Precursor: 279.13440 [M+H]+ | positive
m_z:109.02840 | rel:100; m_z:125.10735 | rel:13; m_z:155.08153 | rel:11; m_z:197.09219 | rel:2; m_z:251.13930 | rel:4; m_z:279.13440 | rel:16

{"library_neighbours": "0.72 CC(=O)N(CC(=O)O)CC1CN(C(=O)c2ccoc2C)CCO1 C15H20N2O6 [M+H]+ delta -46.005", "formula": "C14H18N2O4", "groups": "amide; imide; furan", "smiles": "CCCN(C(=O)c1occc1C)C1CC(=O)N(C)C1=O", "instrument": "Orbitrap ID-X", "collision_energy": "NCE 15"}
